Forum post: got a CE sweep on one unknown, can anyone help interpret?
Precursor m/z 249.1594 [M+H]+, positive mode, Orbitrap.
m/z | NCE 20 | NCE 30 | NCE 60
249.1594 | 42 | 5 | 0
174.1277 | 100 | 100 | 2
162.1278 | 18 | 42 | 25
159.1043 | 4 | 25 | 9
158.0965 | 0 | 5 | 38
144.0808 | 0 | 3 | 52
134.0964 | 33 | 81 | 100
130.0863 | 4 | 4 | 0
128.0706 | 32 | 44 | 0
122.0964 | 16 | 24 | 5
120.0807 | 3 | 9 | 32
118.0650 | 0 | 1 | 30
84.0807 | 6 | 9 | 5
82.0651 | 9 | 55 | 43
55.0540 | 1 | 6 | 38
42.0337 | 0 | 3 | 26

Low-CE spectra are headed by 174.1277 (C12H16N+); high-CE spectra are headed by 134.0964 (C9H12N+).
Question: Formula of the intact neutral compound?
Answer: C14H20N2O2
Question: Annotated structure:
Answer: CCC1CN(C)c2ccccc2CN1CC(=O)O
